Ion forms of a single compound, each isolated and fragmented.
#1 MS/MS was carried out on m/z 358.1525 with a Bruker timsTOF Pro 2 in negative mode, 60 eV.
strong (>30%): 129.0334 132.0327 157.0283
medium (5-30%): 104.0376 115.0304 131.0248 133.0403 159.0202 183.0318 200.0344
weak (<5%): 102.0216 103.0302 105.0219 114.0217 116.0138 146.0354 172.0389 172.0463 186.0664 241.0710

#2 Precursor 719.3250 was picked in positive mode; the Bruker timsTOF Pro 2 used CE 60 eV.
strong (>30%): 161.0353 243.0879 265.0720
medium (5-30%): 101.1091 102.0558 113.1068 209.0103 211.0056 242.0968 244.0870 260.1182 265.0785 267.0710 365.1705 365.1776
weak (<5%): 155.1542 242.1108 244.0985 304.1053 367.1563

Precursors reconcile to 359.1598 from 358.1525 as [M-H]-; 359.1589 from 719.3250 as [2M+H]+.
1. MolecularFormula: C17H21N5O4
2. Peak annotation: from the [M-H]- precursor, 183.0318 C9H3N4O-, 133.0403 C7H5N2O-, 131.0248 C7H3N2O-, 115.0304 C7H3N2-, 104.0376 C6H4N2-
3. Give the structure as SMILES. CC(C)(C)OC(=O)NC(C)(C)c1noc(-c2cccc3[nH]c(=O)[nH]c23)n1
